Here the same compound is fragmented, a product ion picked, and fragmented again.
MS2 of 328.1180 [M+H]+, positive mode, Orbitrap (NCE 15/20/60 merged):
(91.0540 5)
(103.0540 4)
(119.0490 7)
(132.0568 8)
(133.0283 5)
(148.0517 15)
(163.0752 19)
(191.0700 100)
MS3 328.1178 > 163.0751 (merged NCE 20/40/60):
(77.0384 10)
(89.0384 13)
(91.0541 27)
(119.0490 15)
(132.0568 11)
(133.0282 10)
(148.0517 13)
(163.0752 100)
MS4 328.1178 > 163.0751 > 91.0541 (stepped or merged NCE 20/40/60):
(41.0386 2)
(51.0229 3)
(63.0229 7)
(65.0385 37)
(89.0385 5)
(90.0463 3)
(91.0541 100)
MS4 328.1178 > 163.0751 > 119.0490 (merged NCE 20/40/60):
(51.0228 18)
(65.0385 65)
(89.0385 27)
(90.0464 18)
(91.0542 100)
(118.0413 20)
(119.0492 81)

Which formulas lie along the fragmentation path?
C18H18NO5+ -(C8H7NO3)-> C10H11O2+ -(C3H4O2)-> C7H7+
C18H18NO5+ -(C8H7NO3)-> C10H11O2+ -(C2H4O)-> C8H7O+
Formula	C18H17NO5
Class	Cinnamic acid amides
Smiles	c1ccc(NC(=O)C=Cc2ccc(OC)c(OC)c2)c(C(=O)O)c1
Name	tranilast
